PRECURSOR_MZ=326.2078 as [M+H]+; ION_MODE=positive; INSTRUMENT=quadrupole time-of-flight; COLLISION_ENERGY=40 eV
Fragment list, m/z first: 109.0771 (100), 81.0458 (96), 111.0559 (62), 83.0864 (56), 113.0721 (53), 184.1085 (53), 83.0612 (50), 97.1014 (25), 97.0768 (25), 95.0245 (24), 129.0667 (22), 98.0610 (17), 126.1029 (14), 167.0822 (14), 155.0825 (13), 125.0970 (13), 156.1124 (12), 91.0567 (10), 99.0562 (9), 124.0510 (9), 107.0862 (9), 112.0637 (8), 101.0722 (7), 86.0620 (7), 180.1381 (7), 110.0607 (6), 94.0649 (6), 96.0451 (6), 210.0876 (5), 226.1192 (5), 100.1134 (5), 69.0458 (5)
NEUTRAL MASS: 325.2002
PRECURSOR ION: C16H28N3O4+
FORMULA: C16H27N3O4
NAME: 1-{3-[(3-ethyl-1,2,4-oxadiazol-5-yl)methoxy]azetidin-1-yl}-3-hydroxy-5,5-dimethylhexan-1-one
SMILES: C(C)c1noc(COC2CN(C(=O)CC(O)CC(C)(C)C)C2)n1
